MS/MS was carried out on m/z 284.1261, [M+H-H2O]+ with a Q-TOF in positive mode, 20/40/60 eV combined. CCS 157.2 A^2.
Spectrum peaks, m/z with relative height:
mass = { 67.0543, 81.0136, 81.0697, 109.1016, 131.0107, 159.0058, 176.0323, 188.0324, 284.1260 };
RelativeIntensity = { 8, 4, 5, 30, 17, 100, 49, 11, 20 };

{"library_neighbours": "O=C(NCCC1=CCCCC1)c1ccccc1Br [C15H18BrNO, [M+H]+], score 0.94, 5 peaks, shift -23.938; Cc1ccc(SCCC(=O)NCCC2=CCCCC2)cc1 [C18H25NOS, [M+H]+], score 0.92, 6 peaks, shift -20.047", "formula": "C15H18F3NO2", "smiles": "CC1(CNC(=O)c2c(F)cc(F)cc2F)CCCCC1O"}
